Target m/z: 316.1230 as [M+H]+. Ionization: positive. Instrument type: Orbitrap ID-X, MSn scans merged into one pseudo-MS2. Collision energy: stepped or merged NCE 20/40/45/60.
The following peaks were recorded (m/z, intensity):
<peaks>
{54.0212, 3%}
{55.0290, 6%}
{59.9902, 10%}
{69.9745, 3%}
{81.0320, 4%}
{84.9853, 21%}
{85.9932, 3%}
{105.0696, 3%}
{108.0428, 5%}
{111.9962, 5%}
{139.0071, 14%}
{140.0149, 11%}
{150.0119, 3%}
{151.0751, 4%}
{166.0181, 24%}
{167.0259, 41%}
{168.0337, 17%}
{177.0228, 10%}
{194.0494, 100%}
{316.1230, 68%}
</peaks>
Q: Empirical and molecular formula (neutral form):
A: C15H17N5OS
Q: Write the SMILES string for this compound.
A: c12ncnc(N)c1[nH]c(SCCOc1ccc(C)c(C)c1)n2
Q: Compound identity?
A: 8-{[2-(3,4-dimethylphenoxy)ethyl]sulfanyl}-9H-purin-6-ylamine
